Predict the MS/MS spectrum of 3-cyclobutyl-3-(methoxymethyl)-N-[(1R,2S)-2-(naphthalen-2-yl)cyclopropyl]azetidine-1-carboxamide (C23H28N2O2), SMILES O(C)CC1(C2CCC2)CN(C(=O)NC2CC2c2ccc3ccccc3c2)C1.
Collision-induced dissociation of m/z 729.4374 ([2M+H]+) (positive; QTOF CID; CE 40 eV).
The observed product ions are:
79.0552:3[C6H7+] 95.0863:2[C7H11+] 107.0865:4[C8H11+] 150.0919:2[C9H12NO+] 156.1389:7[C9H18NO+] 167.0864:14[C13H11+] 182.1184:55[C10H16NO2+] 199.1452:26[C10H19N2O2+] 211.1450:4[C11H19N2O2+] 365.2237:100[C23H29N2O2+]
